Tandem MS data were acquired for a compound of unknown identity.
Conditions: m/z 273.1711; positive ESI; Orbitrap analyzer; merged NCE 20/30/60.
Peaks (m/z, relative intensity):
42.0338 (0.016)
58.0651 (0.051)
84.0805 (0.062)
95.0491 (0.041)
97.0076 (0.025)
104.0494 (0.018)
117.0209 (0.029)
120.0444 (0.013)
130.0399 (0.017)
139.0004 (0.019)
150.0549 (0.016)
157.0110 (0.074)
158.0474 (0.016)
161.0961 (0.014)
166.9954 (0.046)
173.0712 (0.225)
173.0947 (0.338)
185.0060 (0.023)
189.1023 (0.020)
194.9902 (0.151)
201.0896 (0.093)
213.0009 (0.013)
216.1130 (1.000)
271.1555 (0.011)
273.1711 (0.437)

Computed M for [M+H]+: 273.1711 - 1.0073 = 272.1638
Neutral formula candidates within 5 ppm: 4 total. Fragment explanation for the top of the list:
C15H20N4O +0.4 ppm, 85%
C7H22ClFN8 -0.6 ppm, 60%
C12H21FN4O2 -3.8 ppm, 9%
Formula C15H20N4O matches the most product ion signal (+0.4 ppm, 8 rings plus double bonds).
Assigned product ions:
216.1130 C12H14N3O+, loss of C3H7N
201.0896 C11H11N3O+, loss of C4H10N
173.0947 C10H11N3+, loss of C5H10NO
173.0712 C10H9N2O+, loss of C5H12N2
84.0805 C5H10N+, loss of C10H11N3O
Cleavage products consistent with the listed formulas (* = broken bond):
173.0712 *c1nc2ccc(OC)cc2nc1C
84.0805 *CCN(C)CC*
Output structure COc1ccc2nc(N3CCN(C)CC3)c(C)nc2c1, formula C15H20N4O.
Similar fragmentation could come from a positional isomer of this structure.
